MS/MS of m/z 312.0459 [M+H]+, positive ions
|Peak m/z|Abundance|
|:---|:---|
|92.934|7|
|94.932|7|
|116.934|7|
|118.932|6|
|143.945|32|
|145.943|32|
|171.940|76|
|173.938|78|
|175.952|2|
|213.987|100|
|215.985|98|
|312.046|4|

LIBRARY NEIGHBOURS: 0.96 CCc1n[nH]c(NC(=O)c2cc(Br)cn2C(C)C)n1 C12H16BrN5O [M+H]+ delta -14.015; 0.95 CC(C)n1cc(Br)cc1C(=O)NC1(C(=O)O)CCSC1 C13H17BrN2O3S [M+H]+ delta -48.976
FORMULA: C11H14BrN5O
RDBE: 7
SMILES: Cc1nc(NC(=O)c2cc(Br)cn2C(C)C)n[nH]1
INSTRUMENT: Bruker timsTOF Pro 2
COLLISION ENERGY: 20/40/60 eV combined
CCS: 167.5
